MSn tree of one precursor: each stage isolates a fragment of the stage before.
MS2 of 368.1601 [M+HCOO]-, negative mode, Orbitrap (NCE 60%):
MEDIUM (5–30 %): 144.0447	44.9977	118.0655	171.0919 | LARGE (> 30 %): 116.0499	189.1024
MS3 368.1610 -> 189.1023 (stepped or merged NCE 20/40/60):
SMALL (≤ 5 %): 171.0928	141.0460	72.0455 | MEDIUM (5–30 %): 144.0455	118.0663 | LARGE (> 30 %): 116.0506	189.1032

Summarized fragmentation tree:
C20H22N3O4- -(C9H9NO3)-> C11H13N2O-
- So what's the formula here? C19H21N3O2
- Give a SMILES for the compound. CCNC(=O)C1Cc2ccccc2N1C(=O)NCc1ccccc1
